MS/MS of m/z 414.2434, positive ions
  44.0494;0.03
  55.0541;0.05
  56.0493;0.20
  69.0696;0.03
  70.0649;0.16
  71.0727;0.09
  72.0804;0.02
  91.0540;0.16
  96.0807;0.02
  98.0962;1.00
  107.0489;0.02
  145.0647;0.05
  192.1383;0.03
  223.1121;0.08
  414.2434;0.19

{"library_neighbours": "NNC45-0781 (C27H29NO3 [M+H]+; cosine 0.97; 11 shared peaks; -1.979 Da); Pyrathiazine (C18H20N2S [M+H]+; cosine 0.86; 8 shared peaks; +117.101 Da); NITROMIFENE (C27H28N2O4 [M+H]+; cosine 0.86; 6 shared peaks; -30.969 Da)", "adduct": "[M+H]+", "formula": "C28H31NO2", "diagnostic_ions": "91.0540 = benzyl/tropylium; 70.0649 = pyrrolinium (proline/pyrrolidine immonium)", "class": "Naphthalenes / Phenylnaphthalenes", "smiles": "Oc1ccc2c(c1)CCC(c1ccccc1)C2c1ccc(OCCN2CCCC2)cc1", "name": "Lasofoxifene", "instrument": "Orbitrap ID-X", "collision_energy": "stepped or merged NCE 20/45/60"}
